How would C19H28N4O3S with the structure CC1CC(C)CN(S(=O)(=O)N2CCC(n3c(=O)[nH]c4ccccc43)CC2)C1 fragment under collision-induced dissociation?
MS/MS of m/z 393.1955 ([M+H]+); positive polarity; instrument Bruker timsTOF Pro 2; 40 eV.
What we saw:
strong [30-100%]: 280.075 [C12H14N3O3S+] 82.066 [C5H8N+]
medium [5-30%]: 216.114 [C12H14N3O+] 114.129 [C7H16N+] 112.113 [C7H14N+] 188.084
weak [0-5%]: 135.057 [C7H7N2O+] 80.050 [C5H6N+] 187.088 [C11H11N2O+] 226.029 84.081 [C5H10N+]
Ion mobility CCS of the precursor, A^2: 191.0
